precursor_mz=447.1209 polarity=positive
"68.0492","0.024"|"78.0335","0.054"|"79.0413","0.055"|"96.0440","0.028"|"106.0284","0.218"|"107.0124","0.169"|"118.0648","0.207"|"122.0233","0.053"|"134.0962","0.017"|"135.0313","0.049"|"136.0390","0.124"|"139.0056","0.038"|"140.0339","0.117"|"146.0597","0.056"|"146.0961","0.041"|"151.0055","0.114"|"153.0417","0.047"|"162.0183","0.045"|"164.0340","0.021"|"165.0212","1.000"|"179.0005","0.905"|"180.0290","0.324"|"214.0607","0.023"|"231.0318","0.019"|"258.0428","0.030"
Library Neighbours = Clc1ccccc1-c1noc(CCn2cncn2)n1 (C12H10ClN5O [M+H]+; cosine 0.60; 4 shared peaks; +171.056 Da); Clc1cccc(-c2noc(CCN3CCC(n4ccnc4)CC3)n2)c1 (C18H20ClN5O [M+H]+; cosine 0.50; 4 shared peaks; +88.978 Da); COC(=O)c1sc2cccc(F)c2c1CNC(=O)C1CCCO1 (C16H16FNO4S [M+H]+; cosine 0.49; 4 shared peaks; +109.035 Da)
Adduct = [M+H]+
Formula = C24H19ClN4O3
Fragments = 179.0005 C8H4ClN2O+; 151.0055 C7H4ClN2+; 136.0390 C7H6NO2+; 118.0648 C8H8N+; 106.0284 C6H4NO+
Smiles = O=C(Cn1cccc(-c2nc(-c3ccc(Cl)cc3)no2)c1=O)N1CCCc2ccccc21
Instrument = Orbitrap ID-X
Collision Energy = NCE 60
